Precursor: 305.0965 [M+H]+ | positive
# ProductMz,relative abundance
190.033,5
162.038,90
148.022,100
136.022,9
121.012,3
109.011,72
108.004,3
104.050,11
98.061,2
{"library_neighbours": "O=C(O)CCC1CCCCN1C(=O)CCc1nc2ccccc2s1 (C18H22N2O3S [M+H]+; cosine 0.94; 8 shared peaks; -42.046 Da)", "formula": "C15H16N2O3S", "smiles": "O=C(O)C1CCN(C(=O)CCc2nc3ccccc3s2)C1", "name": "1-[3-(1,3-benzothiazol-2-yl)propanoyl]pyrrolidine-3-carboxylic acid", "instrument": "Bruker timsTOF Pro 2", "collision_energy": "60 eV", "ccs": "169.6"}
